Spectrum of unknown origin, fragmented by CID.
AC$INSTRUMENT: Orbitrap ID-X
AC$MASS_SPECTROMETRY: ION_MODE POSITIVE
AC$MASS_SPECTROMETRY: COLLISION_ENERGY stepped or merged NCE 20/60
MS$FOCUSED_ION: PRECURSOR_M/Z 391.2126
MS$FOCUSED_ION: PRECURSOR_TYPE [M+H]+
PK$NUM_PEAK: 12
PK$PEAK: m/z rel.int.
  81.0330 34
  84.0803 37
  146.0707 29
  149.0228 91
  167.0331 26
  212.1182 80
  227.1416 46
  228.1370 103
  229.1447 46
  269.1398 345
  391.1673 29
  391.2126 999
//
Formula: C23H26N4O2
Smiles: COc1ccc(CCC(=O)Nc2ccc3ncnc(N4CCCCC4)c3c2)cc1
Name: 3-(4-METHOXYPHENYL)-N-[4-(PIPERIDIN-1-YL)QUINAZOLIN-6-YL]PROPANAMIDE
